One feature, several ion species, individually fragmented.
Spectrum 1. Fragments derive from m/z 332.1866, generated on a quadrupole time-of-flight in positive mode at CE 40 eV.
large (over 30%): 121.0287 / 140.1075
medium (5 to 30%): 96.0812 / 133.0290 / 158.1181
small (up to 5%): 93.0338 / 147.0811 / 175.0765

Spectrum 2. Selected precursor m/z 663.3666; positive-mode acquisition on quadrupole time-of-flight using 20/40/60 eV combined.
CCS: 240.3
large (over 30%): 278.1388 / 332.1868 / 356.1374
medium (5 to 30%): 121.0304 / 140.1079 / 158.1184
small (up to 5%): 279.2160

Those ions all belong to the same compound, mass 331.1793 from 332.1866 as [M+H]+; 331.1797 from 663.3666 as [2M+H]+.
Neutral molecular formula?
C19H25NO4
Major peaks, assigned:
from the [M+H]+ precursor, 158.1181 C8H16NO2+, 140.1075 C8H14NO+, 133.0290 C8H5O2+, 121.0287 C7H5O2+, 96.0812 C6H10N+
Connectivity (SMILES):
O=C(O)CCC1CCCN(C(=O)c2ccccc2OCC2CC2)C1
Proposed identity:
3-{1-[2-(cyclopropylmethoxy)benzoyl]piperidin-3-yl}propanoic acid
